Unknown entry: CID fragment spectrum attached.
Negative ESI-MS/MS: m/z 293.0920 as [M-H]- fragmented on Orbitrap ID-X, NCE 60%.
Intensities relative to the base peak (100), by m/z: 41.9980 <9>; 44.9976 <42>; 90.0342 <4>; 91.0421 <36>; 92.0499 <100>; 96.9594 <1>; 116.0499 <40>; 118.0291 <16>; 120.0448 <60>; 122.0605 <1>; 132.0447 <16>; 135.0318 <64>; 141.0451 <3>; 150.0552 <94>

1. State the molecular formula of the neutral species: C17H14N2O3
2. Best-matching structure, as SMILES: c1(NC(=O)c2c[nH]c3ccccc23)ccccc1C(=O)OC
3. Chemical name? Cephalandole B
